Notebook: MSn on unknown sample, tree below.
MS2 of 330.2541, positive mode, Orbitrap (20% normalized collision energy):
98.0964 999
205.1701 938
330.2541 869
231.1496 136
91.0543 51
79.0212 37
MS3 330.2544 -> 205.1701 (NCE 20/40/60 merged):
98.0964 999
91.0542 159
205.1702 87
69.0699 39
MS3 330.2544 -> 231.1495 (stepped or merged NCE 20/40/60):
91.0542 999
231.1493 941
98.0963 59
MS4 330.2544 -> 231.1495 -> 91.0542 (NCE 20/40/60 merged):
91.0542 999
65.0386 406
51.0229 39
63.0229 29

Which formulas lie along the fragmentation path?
C20H32N3O+ -(C7H11NO)-> C13H21N2+
C20H32N3O+ -(C6H13N)-> C14H19N2O+ -(C7H12N2O)-> C7H7+
1. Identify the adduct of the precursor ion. [M+H]+
2. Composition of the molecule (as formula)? C20H31N3O
3. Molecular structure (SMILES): O=C(NC1CCCCC1)N(Cc1ccccc1)CC1CCNCC1
